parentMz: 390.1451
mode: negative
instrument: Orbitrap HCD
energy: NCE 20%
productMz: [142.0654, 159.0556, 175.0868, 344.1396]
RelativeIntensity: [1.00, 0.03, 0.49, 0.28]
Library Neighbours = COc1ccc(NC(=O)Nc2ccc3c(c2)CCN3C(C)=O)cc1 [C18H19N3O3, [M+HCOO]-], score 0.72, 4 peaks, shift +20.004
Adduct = [M+HCOO]-
Formula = C21H19N3O2
Fragments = 344.1396 C21H18N3O2-, 175.0868 C10H11N2O-, 142.0654 C10H8N-
Smiles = CC(=O)N1CCc2cc(NC(=O)Nc3cccc4ccccc34)ccc21
